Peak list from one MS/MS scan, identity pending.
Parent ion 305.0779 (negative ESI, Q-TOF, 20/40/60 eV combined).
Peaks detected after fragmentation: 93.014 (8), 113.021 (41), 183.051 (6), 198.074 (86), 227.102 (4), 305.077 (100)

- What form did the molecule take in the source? [M-H]-
- Composition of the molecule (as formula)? C12H16F2N2O3S
- Structure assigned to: N-[1-(3,4-difluorophenyl)ethyl]-3-methanesulfonamidopropanamide
- What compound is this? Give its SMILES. CC(NC(=O)CCNS(C)(=O)=O)c1ccc(F)c(F)c1
